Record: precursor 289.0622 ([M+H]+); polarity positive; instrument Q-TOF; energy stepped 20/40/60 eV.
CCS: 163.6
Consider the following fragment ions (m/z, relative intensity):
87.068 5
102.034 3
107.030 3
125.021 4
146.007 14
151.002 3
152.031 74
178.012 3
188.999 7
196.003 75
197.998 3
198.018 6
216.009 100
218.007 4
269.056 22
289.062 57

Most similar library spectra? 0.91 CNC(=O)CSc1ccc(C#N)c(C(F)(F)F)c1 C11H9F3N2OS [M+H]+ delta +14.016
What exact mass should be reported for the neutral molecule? 288.0544
Formula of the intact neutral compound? C12H11F3N2OS
MS2 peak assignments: 269.056 C12H11F2N2OS+; 216.009 C9H5F3NS+; 198.018 C9H6F2NS+; 188.999 C8H4F3S+; 87.068 C4H9NO+
DBE: 7
Connectivity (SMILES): CCNC(=O)CSc1ccc(C#N)c(C(F)(F)F)c1
